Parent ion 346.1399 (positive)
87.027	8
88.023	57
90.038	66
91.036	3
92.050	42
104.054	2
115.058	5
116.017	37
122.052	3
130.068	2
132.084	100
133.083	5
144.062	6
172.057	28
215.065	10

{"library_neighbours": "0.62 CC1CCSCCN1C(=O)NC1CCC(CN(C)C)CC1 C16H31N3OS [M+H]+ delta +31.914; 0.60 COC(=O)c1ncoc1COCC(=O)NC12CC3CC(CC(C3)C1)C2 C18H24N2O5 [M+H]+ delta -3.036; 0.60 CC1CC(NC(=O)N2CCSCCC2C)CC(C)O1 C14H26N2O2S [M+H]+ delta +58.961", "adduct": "[M+H]+", "neutral_mass": "345.1323", "candidate_formulas": "C15H21F2N3O2S (+1.1 ppm), C11H28N3O3PS2 (+4.8 ppm), C11H24ClN3O7 (+6.8 ppm), C13H15N9O3 (+8.2 ppm); 64 CHNOPSFCl formulas within 10 ppm", "formula": "C15H21F2N3O2S", "rdbe": "6", "smiles": "c1(OCC(F)F)ncccc1CNC(=O)N1CCSC(C)CC1", "instrument": "Bruker timsTOF Pro 2", "collision_energy": "40 eV", "ccs": "174.8"}
